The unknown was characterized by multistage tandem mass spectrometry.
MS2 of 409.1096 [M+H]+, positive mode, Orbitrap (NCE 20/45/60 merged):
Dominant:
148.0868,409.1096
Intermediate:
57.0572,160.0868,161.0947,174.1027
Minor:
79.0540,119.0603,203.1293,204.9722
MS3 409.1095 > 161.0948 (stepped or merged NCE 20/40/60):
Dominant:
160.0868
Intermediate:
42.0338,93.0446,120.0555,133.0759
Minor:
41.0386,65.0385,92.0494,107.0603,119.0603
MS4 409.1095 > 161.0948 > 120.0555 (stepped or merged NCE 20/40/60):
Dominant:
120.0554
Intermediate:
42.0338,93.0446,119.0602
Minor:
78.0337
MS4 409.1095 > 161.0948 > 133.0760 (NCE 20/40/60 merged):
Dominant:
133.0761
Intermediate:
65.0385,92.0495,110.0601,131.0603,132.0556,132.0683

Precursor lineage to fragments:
C18H22ClN4O3S+ -(C9H11ClNO3S)-> C9H11N3+ -(C3H5)-> C6H6N3+
C18H22ClN4O3S+ -(C9H11ClNO3S)-> C9H11N3+ -(CH2N)-> C8H9N2+
{"formula": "C18H21ClN4O3S", "smiles": "COc1ccc(S(=O)(=O)N(C)C2CN(c3ccc(C4CC4)nn3)C2)cc1Cl"}
